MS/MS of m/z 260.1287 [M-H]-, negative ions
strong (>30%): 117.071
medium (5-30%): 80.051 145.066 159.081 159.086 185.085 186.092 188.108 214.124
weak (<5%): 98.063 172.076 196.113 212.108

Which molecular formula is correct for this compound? C15H19NO3
Structure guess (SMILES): CCN(C(=O)c1ccc2c(c1)CCC2)C(C)C(=O)O
MS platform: Bruker timsTOF Pro 2
CE: 40 eV
Collision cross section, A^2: 169.4
